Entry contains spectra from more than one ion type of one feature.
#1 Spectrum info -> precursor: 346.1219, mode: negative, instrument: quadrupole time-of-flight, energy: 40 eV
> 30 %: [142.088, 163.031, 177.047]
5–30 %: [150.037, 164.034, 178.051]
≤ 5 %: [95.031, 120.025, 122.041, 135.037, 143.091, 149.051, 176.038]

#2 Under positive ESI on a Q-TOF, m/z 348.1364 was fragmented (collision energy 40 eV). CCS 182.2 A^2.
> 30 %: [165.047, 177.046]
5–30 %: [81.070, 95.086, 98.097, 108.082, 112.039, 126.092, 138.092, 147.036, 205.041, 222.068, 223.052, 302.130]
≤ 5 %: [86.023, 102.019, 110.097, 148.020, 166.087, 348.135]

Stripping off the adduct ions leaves 347.1292 from 346.1219 as [M-H]-, 347.1291 from 348.1364 as [M+H]+.
Q: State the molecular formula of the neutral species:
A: C17H18FN3O4
Q: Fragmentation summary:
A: from the [M+H]+ precursor, 222.068 C10H9FN3O2+, 205.041 C10H6FN2O2+, 177.046 C9H6FN2O+, 165.047 C8H6FN2O+, 98.097 C6H12N+
Q: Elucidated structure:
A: O=C(Cn1cnc2ccc(F)cc2c1=O)NC1(C(=O)O)CCCCC1
